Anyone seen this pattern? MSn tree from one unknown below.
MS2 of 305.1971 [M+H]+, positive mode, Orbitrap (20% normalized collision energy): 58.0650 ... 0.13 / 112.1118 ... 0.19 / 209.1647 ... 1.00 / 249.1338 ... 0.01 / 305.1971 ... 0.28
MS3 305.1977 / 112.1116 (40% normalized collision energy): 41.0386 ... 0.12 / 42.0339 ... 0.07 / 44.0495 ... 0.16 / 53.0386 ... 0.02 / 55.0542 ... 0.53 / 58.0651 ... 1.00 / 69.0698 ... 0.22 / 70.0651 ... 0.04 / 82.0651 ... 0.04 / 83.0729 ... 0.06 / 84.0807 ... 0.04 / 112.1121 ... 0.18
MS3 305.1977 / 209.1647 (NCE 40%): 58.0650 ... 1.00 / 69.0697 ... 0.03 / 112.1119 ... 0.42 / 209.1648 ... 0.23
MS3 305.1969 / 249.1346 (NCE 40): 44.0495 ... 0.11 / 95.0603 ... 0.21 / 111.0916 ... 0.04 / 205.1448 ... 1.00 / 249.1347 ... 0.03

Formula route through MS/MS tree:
C16H25N4O2+, minus C9H11N3O2 gives C7H14N+
C16H25N4O2+, minus C4H4N2O gives C12H21N2O+
C16H25N4O2+, minus C4H8 gives C12H17N4O2+
{"formula": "C16H24N4O2", "smiles": "CN1CC(CN2CCCC(COc3ncccn3)C2)CC1=O"}
